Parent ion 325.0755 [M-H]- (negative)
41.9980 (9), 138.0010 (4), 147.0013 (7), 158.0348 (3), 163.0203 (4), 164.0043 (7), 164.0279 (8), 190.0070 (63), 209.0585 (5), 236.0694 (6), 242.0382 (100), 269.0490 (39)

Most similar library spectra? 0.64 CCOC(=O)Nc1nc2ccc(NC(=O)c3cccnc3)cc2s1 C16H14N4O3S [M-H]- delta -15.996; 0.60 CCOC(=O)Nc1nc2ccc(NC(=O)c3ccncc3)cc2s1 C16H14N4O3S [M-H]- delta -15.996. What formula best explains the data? C16H14N4O2S. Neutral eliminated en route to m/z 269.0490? C3H4O. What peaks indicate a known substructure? 41.9980 = cyanate. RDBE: 12. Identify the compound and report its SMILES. CCC(=O)Nc1nc2ccc(NC(=O)c3cccnc3)cc2s1. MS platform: Orbitrap ID-X. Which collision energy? 60% (normalized).
